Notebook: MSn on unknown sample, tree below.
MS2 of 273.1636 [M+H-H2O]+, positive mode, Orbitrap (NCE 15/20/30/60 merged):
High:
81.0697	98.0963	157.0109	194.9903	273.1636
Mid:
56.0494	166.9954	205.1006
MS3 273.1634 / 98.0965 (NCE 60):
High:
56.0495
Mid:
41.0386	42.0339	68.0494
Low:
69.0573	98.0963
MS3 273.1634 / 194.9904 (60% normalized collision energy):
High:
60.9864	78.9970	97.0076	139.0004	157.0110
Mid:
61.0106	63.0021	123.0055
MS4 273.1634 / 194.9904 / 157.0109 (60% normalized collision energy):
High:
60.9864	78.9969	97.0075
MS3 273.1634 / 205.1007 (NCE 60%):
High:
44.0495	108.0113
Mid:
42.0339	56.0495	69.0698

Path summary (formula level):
C13H25N2O2S+, minus C7H13NO2S gives C6H12N+
C13H25N2O2S+, minus C5H8 gives C8H17N2O2S+
Write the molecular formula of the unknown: C13H26N2O3S
Q: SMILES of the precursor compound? CC1CCN(S(=O)(=O)N(C)CC2(O)CCCC2)CC1
